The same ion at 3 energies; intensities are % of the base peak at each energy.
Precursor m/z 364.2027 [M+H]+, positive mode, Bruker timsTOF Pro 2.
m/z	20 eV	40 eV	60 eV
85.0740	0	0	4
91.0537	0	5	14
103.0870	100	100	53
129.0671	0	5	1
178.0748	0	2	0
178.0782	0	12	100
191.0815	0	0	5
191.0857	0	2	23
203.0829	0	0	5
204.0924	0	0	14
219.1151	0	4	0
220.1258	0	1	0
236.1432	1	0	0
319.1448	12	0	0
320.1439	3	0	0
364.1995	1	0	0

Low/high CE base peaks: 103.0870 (C4H11N2O+) / 178.0782 (C14H10+).
Label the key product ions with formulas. 319.1448 C20H19N2O2+; 204.0924 C16H12+; 191.0857 C15H11+; 178.0782 C14H10+; 103.0870 C4H11N2O+; 91.0537 C7H7+
Which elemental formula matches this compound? C22H25N3O2
Elucidated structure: CCNC(=O)CNC(=O)NCC1CC2c3ccccc3C1c1ccccc12
